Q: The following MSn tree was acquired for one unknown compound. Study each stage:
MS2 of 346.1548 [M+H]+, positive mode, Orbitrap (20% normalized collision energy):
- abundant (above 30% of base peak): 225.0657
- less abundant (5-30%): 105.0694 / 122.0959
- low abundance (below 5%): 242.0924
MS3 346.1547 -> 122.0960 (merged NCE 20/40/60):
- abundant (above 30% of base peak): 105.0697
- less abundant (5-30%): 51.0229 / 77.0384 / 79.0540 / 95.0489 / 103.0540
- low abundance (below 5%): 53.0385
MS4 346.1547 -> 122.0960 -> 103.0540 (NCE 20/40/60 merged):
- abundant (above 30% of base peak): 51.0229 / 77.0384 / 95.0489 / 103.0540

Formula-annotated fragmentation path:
C21H20N3O2+ -(C13H8N2O2)-> C8H12N+ -(H5N)-> C8H7+
- Identify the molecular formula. C21H19N3O2
- What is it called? N-(2-{[(1-phenylethyl)amino]carbonyl}phenyl)nicotinamide
- Canonical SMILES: c1(C(=O)Nc2ccccc2C(=O)NC(C)c2ccccc2)cccnc1
